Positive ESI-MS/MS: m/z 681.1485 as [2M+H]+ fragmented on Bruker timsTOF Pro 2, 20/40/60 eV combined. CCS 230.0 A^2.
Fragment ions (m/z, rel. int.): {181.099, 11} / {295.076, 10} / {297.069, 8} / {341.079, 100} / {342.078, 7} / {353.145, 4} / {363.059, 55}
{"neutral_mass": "340.0705", "precursor_ion": "C24H31F6N4O8S2+", "formula": "C12H15F3N2O4S", "smiles": "O=C(NC1(C(=O)O)CCSC1)C1CC(=O)N(CC(F)(F)F)C1", "name": "3-[5-oxo-1-(2,2,2-trifluoroethyl)pyrrolidine-3-amido]thiolane-3-carboxylic acid"}
